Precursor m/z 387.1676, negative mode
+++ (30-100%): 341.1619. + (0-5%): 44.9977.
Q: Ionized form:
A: [M+HCOO]-
Q: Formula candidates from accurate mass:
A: C18H22N4O3 (+0.6 ppm), C13H22F4N4O2 (+4.4 ppm), C13H31ClN4S2 (+4.5 ppm); 24 CHNOPSFCl formulas within 5 ppm
Q: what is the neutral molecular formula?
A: C18H22N4O3
Q: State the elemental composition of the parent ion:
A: C19H23N4O5-
Q: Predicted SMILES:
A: CCOC(=O)c1ccc(NC(=O)N2CCC(c3cnn(C)c3)C2)cc1
Q: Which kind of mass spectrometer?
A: Orbitrap ID-X
Q: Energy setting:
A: NCE 20
